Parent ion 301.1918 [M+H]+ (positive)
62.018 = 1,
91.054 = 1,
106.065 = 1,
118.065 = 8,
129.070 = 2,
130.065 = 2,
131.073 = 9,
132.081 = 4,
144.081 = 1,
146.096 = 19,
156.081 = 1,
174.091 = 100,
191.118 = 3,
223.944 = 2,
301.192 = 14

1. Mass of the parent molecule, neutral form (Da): 300.1838
2. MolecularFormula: C18H24N2O2
3. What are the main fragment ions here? 191.118 C11H15N2O+; 174.091 C11H12NO+; 146.096 C10H12N+; 132.081 C9H10N+; 131.073 C9H9N+; 118.065 C8H8N+
4. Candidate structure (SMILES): Cc1ccc(N2CC(NC(=O)C3CCCCC3)CC2=O)cc1
5. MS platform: Orbitrap ID-X
6. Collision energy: merged NCE 20/30/60
